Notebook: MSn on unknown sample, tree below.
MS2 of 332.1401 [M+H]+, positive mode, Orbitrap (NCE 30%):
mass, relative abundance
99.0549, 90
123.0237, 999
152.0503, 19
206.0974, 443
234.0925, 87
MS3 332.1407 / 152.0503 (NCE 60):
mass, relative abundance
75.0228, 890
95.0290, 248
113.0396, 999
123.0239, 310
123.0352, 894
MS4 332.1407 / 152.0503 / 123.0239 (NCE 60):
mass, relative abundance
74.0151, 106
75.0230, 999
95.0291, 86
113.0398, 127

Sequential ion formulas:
C17H19FN3O3+, minus C9H12N2O2 gives C8H7FNO+, minus CH3N gives C7H4FO+
{"formula": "C17H18FN3O3", "smiles": "c1cccc(F)c1C(=O)N1CCC(C(=O)Nc2cc(C)on2)CC1"}
